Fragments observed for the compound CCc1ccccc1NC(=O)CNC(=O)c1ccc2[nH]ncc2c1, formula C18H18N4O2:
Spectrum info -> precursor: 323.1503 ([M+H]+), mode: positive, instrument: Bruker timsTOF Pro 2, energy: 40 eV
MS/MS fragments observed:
90.034 3 C6H4N+
94.065 2 C6H8N+
103.054 3 C8H7+
117.045 9 C7H5N2+
118.052 8 C7H6N2+
119.061 6 C7H7N2+
122.097 6 C8H12N+
131.061 28 C8H7N2+
145.040 48 C8H5N2O+
174.067 100 C9H8N3O+
Collision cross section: 197.4
